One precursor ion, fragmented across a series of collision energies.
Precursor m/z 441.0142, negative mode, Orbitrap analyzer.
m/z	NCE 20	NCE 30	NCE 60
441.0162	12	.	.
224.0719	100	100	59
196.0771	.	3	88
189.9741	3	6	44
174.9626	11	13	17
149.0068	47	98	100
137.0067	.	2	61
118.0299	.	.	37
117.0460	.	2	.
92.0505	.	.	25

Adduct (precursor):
[M-H]-
Empirical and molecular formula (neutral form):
C21H15ClN2O3S2
Give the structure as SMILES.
O=C1C(c2ccccc2)SC(=NS(=O)(=O)c2ccc(Cl)cc2)N1c1ccccc1
